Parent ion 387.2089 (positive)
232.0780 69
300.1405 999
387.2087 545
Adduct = [M+H]+
Formula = C22H27FN2O3
Neutral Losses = C4H9NO (morpholine) to 300.1405
Groups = amide, tertiary amine, benzene ring, morpholine, furan, aryl fluoride
Smiles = o1c(C(=O)N(CCN2CCOCC2)C2CCCC2)ccc1-c1ccc(F)cc1
Instrument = Bruker timsTOF Pro 2
Collision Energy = 20 eV
Ccs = 196.1
